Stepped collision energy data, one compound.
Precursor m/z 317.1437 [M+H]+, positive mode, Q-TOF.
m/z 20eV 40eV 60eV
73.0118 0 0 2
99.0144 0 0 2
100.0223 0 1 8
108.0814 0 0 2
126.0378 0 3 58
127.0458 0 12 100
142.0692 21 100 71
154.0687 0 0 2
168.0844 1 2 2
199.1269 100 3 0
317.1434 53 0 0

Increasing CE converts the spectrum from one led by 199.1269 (C10H19N2S+) to one led by 127.0458 (C6H9NS+).
formula	C16H20N4OS
smiles	Cc1nc(C(C)C)sc1C(C)N(C)C(=O)c1cc(C#N)c[nH]1
